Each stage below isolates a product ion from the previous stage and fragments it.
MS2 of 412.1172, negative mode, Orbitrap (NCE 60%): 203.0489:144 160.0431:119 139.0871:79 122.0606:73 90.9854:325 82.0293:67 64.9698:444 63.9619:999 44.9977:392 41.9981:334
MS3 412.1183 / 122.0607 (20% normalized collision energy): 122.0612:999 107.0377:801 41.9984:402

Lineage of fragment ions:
C17H22N3O7S-, minus C10H14N2O6S gives C7H8NO-
Question: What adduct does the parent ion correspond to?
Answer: [M+HCOO]-
Question: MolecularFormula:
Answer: C16H21N3O5S
Question: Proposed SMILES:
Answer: C(=O)(NCc1ccc(OC)cc1)N1CC2(C1)C(C(N)=O)CCS2(=O)=O
